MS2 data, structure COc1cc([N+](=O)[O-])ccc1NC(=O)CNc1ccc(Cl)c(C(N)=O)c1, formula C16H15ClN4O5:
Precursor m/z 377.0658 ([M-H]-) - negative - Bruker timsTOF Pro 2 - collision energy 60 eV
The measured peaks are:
Mz 121.0163 Int 5
Mz 122.0253 Int 100
Mz 133.0175 Int 5
Mz 149.0119 Int 7
Mz 152.0228 Int 52
Mz 179.0106 Int 21
